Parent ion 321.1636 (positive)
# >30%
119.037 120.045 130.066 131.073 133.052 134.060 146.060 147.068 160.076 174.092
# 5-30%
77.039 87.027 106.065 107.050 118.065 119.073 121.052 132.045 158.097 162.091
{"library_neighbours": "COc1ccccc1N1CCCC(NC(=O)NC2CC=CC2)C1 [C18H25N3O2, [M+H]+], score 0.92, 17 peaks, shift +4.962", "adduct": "[M+H]+", "formula": "C17H24N2O2S", "precursor_ion": "C17H25N2O2S+", "fragments": "174.092 C11H12NO+, 160.076 C10H10NO+, 147.068 C9H9NO+, 130.066 C9H8N+, 120.045 C7H6NO+", "groups": "amide; methoxy; aniline nitrogen; thioether; benzene ring; piperidine", "smiles": "COc1ccccc1N1CCCC(NC(=O)C2(SC)CC2)C1", "name": "N-[1-(2-methoxyphenyl)piperidin-3-yl]-1-(methylsulfanyl)cyclopropane-1-carboxamide", "instrument": "Bruker timsTOF Pro 2", "collision_energy": "60 eV", "ccs": "182.1"}
